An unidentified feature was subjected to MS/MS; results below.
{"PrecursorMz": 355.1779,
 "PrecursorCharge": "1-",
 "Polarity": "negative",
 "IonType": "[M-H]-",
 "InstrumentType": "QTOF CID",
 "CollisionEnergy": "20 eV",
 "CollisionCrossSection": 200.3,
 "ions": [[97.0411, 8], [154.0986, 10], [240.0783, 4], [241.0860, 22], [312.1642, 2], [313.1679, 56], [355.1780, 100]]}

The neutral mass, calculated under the [M-H]- assumption, is 355.1779 + 1.0073 = 356.1852 Da.
Candidates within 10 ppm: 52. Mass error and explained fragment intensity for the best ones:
C19H24N4O3 +0.9 ppm, 100%
C11H28N6O5S +2.8 ppm, 98%
C14H25ClN8O +3.3 ppm, 98%
C12H21FN10O2 +5.3 ppm, 98%
C17H23F3N4O +7.8 ppm, 98%
Fragment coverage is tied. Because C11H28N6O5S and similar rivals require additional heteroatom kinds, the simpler C19H24N4O3 is chosen (+0.9 ppm; RDBE 10).
Explained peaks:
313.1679 C17H21N4O2-, loss of C2H2O
240.0783 C13H10N3O2-, loss of C6H13NO
154.0986 C7H12N3O-, loss of C12H11NO2
97.0411 C4H5N2O-, loss of C15H18N2O2
Substructures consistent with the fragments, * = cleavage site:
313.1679 *Cc1cc(NC(CCCC)C(=O)Nc2cc(C)on2)ccc1N*
97.0411 *Nc1cc(C)on1
Identified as c1(C)cc(NC(=O)C(CCCC)Nc2ccc3c(c2)CCC(=O)N3)no1 (molecular formula C19H24N4O3).
Exact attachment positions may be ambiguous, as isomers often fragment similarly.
